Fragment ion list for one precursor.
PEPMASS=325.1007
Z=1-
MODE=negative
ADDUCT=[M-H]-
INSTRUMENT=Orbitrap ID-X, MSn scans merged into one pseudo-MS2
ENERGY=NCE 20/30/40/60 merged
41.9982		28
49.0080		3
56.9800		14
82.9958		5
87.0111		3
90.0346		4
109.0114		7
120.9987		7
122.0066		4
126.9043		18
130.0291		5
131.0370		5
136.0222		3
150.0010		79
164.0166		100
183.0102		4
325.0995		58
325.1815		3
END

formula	C18H18N2O2S
smiles	CC(C)c1cccc(NC(=O)Cn2ccc3sccc3c2=O)c1
name	2-{4-OXO-4H,5H-THIENO[3,2-C]PYRIDIN-5-YL}-N-[3-(PROPAN-2-YL)PHENYL]ACETAMIDE
